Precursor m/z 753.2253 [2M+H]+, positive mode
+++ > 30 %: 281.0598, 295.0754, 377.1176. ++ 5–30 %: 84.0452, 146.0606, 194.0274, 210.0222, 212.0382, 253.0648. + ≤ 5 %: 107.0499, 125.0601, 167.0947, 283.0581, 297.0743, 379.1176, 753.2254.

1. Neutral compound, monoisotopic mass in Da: 376.1093
2. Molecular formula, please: C18H20N2O5S
3. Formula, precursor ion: C36H41N4O10S2+
4. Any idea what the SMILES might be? Cc1ccc(C2COCCN2S(=O)(=O)c2ccc3c(c2)C(=O)NCC3)o1
5. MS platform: Bruker timsTOF Pro 2
6. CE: stepped 20/40/60 eV
7. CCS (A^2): 255.3
